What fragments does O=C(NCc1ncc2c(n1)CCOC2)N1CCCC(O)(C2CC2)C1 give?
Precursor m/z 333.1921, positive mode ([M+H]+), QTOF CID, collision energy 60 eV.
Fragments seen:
77.0385 3
79.0548 4
80.0498 4
81.0338 3
81.0580 2
82.0414 4
82.0653 4
83.0731 5
92.0498 6
94.0655 3
95.0859 3
96.0812 7
108.0811 2
109.0888 4
119.0609 21
120.0810 12
122.0604 100
124.1126 15
162.0668 28
192.0772 7
